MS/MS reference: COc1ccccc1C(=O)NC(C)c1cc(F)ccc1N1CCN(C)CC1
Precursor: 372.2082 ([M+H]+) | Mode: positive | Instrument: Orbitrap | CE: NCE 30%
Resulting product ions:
```text
221.145,100 (C13H18FN2+)
206.122,4 (C12H15FN2+)
195.129,8 (C11H16FN2+)
178.103,19 (C11H13FN+)
178.086,5 (C10H12NO2+)
135.044,58 (C8H7O2+)
124.039,4
70.065,27 (C4H8N+)
```
